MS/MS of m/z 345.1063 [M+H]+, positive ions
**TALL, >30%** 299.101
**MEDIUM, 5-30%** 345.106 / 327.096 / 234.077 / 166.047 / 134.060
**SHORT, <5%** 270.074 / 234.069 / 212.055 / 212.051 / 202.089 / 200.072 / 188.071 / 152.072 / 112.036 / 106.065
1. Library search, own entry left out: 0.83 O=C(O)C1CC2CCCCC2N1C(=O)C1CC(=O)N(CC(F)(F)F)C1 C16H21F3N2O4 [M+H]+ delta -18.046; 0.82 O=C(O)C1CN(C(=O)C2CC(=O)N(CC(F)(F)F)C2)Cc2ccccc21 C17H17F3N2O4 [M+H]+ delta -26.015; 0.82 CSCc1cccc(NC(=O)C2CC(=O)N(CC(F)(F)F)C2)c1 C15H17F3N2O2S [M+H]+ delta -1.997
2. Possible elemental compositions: C15H15F3N2O4 (+1.8 ppm), C12H17ClN6O4 (-2.8 ppm), C14H21N2O4PS (+8.9 ppm), C20H15F3O2 (-9.9 ppm), C14H23ClF2O3S (-10.0 ppm); 93 CHNOPSFCl formulas within 10 ppm
3. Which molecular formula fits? C15H15F3N2O4
4. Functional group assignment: carboxylic acid, amide, lactam, benzene ring, trifluoromethyl
5. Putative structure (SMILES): O=C(O)Cc1cccc(NC(=O)C2CC(=O)N(CC(F)(F)F)C2)c1
6. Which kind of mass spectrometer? Bruker timsTOF Pro 2
7. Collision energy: 20 eV
8. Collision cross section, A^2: 167.4
